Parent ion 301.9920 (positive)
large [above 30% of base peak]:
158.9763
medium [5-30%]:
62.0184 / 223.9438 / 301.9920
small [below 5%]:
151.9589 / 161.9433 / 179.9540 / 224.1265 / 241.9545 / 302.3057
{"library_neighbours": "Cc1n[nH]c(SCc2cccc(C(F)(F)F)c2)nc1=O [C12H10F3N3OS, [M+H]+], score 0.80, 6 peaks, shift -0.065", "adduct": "[M+H]+", "candidate_formulas": "C6H6ClF2N5O3S (-0.2 ppm), C11H9Cl2N3OS (+1.3 ppm), C9H14Cl2NO2PS (-4.2 ppm); 26 CHNOPSFCl formulas within 5 ppm", "formula": "C11H9Cl2N3OS", "fragments": "158.9763 C7H5Cl2+", "smiles": "Cc1n[nH]c(SCc2ccc(Cl)cc2Cl)nc1=O", "instrument": "Orbitrap ID-X", "collision_energy": "NCE 20%"}
